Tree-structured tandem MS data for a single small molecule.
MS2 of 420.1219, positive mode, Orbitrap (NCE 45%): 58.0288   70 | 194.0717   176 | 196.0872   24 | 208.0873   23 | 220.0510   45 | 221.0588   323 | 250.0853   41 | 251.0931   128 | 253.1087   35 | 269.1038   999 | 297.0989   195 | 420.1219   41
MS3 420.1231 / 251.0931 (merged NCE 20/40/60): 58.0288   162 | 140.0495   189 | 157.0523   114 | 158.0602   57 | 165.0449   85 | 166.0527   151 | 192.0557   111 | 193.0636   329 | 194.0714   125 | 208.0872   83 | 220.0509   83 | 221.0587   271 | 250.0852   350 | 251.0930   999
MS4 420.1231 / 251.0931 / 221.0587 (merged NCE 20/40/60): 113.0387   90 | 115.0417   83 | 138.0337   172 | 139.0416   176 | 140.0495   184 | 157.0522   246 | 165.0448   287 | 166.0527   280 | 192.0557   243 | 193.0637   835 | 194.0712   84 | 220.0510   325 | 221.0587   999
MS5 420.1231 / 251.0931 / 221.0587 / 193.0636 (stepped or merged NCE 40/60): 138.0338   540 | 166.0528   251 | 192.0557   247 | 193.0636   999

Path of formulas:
C22H19ClN5O2+, minus C8H8ClNO gives C14H11N4O+, minus CH4N gives C13H7N3O+, minus CO gives C12H7N3+
1. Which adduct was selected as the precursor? [M+H]+
2. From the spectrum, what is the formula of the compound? C22H18ClN5O2
3. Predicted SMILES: CNC(=O)c1ccc(-c2cnc3cnc(C(=O)N(C)c4ccc(Cl)cc4)cn23)cc1
